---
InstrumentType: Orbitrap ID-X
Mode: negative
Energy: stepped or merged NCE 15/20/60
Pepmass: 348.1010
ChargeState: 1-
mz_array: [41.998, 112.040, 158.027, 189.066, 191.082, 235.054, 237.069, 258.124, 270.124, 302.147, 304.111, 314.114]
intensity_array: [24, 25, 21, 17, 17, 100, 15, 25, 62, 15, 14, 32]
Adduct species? [M-H]-
Computed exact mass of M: 349.1096
Formula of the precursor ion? C16H18N3O4S-
Annotated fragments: 314.114 C16H16N3O4-; 270.124 C15H16N3O2-; 258.124 C14H16N3O2-; 235.054 C11H11N2O2S-; 112.040 C5H6NO2-
Annotate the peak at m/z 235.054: C11H11N2O2S-
Losses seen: H2S (hydrogen sulfide) to 314.114
Elemental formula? C16H19N3O4S
Compound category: Carboxylic acids and derivatives / Amino acids, peptides, and analogues
Best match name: cephradine
Proposed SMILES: CC1=C(C(=O)O)N2C(=O)C(NC(=O)C(N)C3=CCC=CC3)C2SC1
